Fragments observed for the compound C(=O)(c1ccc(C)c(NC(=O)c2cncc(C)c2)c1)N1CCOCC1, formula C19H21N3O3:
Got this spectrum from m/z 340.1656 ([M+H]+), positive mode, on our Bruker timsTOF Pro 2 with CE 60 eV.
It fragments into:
mass <- c(65.039, 77.039, 79.054, 92.050, 106.066, 120.045, 144.082, 180.082, 181.083, 182.085, 198.092, 225.102)
relInt <- c(5, 11, 6, 99, 4, 100, 4, 6, 6, 12, 5, 9)
Collision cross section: 183.2
